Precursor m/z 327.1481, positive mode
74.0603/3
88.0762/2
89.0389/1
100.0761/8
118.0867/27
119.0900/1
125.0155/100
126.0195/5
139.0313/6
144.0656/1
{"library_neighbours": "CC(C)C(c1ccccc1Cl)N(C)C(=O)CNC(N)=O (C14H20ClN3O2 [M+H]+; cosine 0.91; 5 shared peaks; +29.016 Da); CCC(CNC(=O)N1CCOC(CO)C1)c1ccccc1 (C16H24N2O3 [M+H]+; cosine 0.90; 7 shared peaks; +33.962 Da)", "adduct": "[M+H]+", "formula": "C16H23ClN2O3", "precursor_ion": "C16H24ClN2O3+", "fragments": "125.0155 C7H6Cl+; 118.0867 C5H12NO2+; 100.0761 C5H10NO+", "diagnostic_ions": "125.0155 = chlorobenzyl; 100.0761 = methylene-morpholinium", "smiles": "CC(C)C(NC(=O)N1CCOC(CO)C1)c1ccccc1Cl", "instrument": "Bruker timsTOF Pro 2", "collision_energy": "40 eV", "ccs": "173.6"}
